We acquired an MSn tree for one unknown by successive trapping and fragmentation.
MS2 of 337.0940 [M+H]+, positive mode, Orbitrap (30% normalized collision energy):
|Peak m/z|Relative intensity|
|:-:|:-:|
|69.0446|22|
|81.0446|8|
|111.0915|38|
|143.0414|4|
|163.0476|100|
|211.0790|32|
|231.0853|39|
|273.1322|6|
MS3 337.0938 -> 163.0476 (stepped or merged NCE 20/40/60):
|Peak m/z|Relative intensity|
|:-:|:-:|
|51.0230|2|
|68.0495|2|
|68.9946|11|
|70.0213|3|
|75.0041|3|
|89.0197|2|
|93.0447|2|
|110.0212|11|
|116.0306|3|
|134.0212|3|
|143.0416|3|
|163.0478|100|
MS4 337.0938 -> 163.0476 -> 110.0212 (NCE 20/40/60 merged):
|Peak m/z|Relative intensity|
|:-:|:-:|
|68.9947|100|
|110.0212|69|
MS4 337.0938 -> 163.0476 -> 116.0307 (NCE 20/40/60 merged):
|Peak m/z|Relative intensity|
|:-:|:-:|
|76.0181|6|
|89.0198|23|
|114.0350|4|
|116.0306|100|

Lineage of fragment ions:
C12H16F3N4O2S+ -(C6H10N2O2S)-> C6H6F3N2+ -(C3H3N)-> C3H3F3N+
C12H16F3N4O2S+ -(C6H10N2O2S)-> C6H6F3N2+ -(CH2FN)-> C5H4F2N+
FORMULA: C12H15F3N4O2S
SMILES: CC(C)n1ccnc1S(=O)(=O)Cc1cc(C(F)(F)F)nn1C
